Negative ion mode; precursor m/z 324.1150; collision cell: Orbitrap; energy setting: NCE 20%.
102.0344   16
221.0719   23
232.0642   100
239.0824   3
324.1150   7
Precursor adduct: [M-H]-
Formulas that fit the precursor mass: C18H16FN3O2 (-1.2 ppm), C9H18F2N7O2P (-1.5 ppm), C21H15N3O (+2.4 ppm), C13H19F4N3S (-4.0 ppm); 24 CHNOPSFCl formulas within 5 ppm
Neutral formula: C21H15N3O
Precursor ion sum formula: C21H14N3O-
Interpreted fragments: 232.0642 C15H8N2O-, 221.0719 C14H9N2O-, 102.0344 C7H4N-
Elucidated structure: N#Cc1ccc(C=Nc2ccccc2C(=O)Nc2ccccc2)cc1
